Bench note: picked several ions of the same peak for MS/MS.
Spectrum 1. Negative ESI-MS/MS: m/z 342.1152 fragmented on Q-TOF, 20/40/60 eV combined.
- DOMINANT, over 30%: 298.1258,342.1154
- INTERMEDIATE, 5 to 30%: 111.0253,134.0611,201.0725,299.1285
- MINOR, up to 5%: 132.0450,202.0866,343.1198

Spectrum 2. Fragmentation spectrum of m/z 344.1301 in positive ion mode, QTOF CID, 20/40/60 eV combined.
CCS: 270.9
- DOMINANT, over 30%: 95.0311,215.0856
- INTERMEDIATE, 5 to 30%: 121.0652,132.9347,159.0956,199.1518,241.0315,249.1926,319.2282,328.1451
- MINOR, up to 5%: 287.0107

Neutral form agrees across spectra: 343.1225 from 342.1152 as [M-H]-; 343.1228 from 344.1301 as [M+H]+.
1. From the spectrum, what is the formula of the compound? C19H18FNO4
2. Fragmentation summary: from the [M+H]+ precursor, 121.0652 C8H9O+; 95.0311 C6H4F+
3. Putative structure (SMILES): Cc1cc(CNC(=O)C2(C(=O)O)CC2)ccc1Oc1ccc(F)cc1
4. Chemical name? 1-({[4-(4-fluorophenoxy)-3-methylphenyl]methyl}carbamoyl)cyclopropane-1-carboxylic acid
